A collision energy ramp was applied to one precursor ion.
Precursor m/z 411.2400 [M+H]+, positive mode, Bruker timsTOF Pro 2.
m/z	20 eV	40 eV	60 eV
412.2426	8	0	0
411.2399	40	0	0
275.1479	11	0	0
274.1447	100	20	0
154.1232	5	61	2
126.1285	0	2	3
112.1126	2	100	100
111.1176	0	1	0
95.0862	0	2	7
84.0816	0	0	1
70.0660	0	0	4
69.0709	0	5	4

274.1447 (C16H20NO3+) is most intense at low collision energy but is overtaken by 112.1126 (C7H14N+) at high collision energy.
1. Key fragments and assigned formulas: 274.1447 C16H20NO3+; 154.1232 C9H16NO+; 112.1126 C7H14N+
2. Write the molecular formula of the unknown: C23H30N4O3
3. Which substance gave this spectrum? 1-(2,6-dimethylpiperidin-1-yl)-2-{4-[3-(1H-pyrazol-1-yl)pyrrolidine-1-carbonyl]phenoxy}ethan-1-one
4. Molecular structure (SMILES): CC1CCCC(C)N1C(=O)COc1ccc(C(=O)N2CCC(n3cccn3)C2)cc1
